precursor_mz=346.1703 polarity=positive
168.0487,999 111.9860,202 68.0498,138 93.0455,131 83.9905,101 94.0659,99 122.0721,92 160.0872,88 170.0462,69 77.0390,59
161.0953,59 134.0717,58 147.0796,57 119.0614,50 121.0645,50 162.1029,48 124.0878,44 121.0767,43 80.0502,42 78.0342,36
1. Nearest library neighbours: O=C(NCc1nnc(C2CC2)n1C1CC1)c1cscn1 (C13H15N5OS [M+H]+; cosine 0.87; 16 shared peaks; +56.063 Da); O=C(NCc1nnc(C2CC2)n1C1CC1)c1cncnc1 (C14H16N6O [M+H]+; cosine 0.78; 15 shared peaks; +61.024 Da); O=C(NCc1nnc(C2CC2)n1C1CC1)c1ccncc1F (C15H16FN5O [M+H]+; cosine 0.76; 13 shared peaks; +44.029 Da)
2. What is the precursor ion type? [M+H]+
3. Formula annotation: C17H23N5OS
4. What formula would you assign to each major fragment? 168.0487 C8H10NOS+, 160.0872 C9H10N3+, 134.0717 C7H8N3+, 122.0721 C6H8N3+, 119.0614 C7H7N2+, 111.9860 C4H2NOS+, 93.0455 C5H5N2+, 83.9905 C3H2NS+
5. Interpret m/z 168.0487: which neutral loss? C9H14N4
6. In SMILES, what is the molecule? CC(C)(C)c1nc(C(=O)NCc2nnc(C3CC3)n2C2CC2)cs1
7. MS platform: Bruker timsTOF Pro 2
8. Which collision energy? 60 eV
9. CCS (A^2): 190.9
